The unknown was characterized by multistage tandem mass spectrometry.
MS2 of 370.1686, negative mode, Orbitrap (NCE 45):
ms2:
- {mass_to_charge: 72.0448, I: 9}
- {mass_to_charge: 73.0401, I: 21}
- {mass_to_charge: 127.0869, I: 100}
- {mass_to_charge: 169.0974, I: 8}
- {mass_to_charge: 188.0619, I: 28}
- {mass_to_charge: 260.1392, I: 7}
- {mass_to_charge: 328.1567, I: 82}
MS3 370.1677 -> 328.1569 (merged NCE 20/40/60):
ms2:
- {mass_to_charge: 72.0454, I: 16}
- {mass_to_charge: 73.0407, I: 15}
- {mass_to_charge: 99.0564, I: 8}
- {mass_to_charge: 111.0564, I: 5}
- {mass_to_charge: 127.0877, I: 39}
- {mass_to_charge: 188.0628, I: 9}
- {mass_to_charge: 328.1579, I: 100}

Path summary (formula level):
C19H21FN5O2- -(C2H2O)-> C17H19FN5O-
Q: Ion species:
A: [M-H]-
Q: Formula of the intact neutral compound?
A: C19H22FN5O2
Q: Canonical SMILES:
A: C1CN(c2ccc(-c3cccc(F)c3)nn2)CCC1NC(=O)CNC(C)=O
